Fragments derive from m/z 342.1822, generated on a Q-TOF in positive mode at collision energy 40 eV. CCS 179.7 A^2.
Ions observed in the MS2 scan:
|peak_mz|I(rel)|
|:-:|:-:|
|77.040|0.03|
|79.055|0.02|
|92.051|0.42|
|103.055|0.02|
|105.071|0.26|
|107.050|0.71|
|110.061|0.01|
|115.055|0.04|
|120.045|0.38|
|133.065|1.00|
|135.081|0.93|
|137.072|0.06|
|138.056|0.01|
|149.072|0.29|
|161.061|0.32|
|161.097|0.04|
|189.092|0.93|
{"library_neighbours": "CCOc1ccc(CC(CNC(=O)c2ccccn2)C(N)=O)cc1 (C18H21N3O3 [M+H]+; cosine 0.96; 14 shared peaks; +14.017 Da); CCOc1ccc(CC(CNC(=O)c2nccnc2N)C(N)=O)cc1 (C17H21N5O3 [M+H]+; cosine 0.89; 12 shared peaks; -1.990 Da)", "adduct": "[M+H]+", "candidate_formulas": "C19H23N3O3 (+2.9 ppm), C17H25F2N3S (+3.5 ppm), C14H23F4N3O2 (+6.7 ppm), C14H32ClN3S2 (+6.8 ppm), C24H23NO (-8.9 ppm); 41 CHNOPSFCl formulas within 10 ppm", "formula": "C19H23N3O3", "precursor_ion": "C19H24N3O3+", "fragments": "189.092 C12H13O2+; 161.061 C10H9O2+; 149.072 C8H9N2O+; 135.081 C9H11O+; 133.065 C9H9O+; 120.045 C7H6NO+; 107.050 C7H7O+; 92.051 C6H6N+", "smiles": "C(c1ccc(OCC)cc1)C(CNC(=O)c1cccc(C)n1)C(N)=O"}
